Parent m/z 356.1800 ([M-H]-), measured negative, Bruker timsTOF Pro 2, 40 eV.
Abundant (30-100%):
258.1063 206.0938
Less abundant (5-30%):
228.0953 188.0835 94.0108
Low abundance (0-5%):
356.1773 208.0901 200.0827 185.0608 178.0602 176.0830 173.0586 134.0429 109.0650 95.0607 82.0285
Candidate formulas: C10H25F2N9OS (+0.5 ppm), C15H30F2NO4P (-2.2 ppm), C17H25F2N3O3 (+2.5 ppm), C21H28NO2P (+4.2 ppm), C15H25ClFN7 (+8.1 ppm); 46 CHNOPSFCl formulas within 10 ppm
Formula: C17H25F2N3O3
MS2 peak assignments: 258.1063 C11H14F2N3O2-, 206.0938 C10H12N3O2-, 188.0835 C10H10N3O-
Compound: N-[(2R,3S)-2-(1,3-dimethyl-1H-pyrazol-4-yl)oxolan-3-yl]-2,2-difluoro-2-(1-hydroxycyclohexyl)acetamide
Compound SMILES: Cc1nn(C)cc1C1OCCC1NC(=O)C(F)(F)C1(O)CCCCC1
